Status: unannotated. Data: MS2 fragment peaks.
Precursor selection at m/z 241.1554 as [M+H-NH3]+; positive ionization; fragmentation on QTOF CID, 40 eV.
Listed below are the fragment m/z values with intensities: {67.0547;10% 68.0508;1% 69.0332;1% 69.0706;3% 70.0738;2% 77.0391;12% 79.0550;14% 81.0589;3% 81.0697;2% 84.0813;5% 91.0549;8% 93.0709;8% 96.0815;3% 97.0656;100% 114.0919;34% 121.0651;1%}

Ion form [M+H-NH3]+; neutral M computed as 241.1554 + 16.0193 = 257.1747.
We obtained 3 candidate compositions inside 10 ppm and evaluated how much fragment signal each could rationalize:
C12H23N3O3 +2.8 ppm, 99%
C10H20FN7 -6.8 ppm, 51%
C12H23F4N -7.7 ppm, 2%
Unlike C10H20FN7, C12H23N3O3 can explain m/z 97.0656, namely as C6H9O+.
Formula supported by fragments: C12H23N3O3, +2.8 ppm, RDBE 3.
The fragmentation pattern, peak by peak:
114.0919 C6H12NO+, loss of C6H9NO2
97.0656 C6H9O+, loss of C6H12N2O2
96.0815 C6H10N+, loss of C6H11NO3
93.0709 C7H9+, loss of C5H12N2O3
91.0549 C7H7+, loss of C5H14N2O3
84.0813 C5H10N+, loss of C7H11NO3
79.0550 C6H7+, loss of C6H14N2O3
77.0391 C6H5+, loss of C6H16N2O3
67.0547 C5H7+, loss of C7H14N2O3
Fragmentation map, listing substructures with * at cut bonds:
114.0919 *NC(*)C1CCOCC1
97.0656 *C(*)C1CCOCC1
We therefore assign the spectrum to CC(C)NC(=O)NC(CC(N)=O)C1CCOCC1, a compound of formula C12H23N3O3.
